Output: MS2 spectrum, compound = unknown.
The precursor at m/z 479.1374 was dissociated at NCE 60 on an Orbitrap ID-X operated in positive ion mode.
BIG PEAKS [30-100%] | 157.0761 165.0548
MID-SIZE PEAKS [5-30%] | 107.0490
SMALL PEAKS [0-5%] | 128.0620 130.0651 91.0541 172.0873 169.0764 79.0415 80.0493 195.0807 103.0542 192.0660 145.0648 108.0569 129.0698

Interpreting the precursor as [M+H]+ gives M = 479.1374 - 1.0073, i.e. 478.1301 Da.
formula_candidates=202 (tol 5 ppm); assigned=C24H22N4O5S; error=-2.0 ppm; rdbe=16
Formulas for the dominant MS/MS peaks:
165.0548 C9H9O3+, loss of C15H14N4O2S
157.0761 C10H9N2+, loss of C14H14N2O5S
107.0490 C7H7O+, loss of C17H16N4O4S
Fragmentation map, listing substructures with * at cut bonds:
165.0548 *Cc1cccc(OCC(=O)O)c1
157.0761 *Cc1ccc(-n2cccn2)cc1
The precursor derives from Taprenepag (C24H22N4O5S), SMILES O=C(O)COc1cccc(CN(Cc2ccc(-n3cccn3)cc2)S(=O)(=O)c2cccnc2)c1.
